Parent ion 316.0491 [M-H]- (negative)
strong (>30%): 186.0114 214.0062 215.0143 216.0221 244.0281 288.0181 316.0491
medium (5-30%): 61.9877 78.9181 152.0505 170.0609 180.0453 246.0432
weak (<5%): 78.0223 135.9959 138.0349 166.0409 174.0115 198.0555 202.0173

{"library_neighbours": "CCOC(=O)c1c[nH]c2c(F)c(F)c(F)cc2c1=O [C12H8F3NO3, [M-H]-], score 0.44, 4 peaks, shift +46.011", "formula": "C15H12ClN3O3", "precursor_ion": "C15H11ClN3O3-", "fragments": "288.0181 C13H7ClN3O3-, 246.0432 C12H9ClN3O-, 244.0281 C12H7ClN3O-", "groups": "ester; benzene ring; pyrazole; pyrimidine; aryl chloride", "smiles": "C(=O)(OCC)c1cnc2cc(-c3ccccc3Cl)[nH]n2c1=O", "instrument": "Orbitrap ID-X, MSn scans merged into one pseudo-MS2", "collision_energy": "merged NCE 20/40/45/60"}
